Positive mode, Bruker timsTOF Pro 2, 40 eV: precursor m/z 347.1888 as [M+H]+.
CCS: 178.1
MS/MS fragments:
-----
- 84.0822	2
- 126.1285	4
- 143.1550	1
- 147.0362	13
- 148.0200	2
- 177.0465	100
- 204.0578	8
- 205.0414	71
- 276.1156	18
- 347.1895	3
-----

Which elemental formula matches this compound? C18H23FN4O2
Assigned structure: CC(CNC(=O)Cn1cnc2ccc(F)cc2c1=O)CN1CCCC1
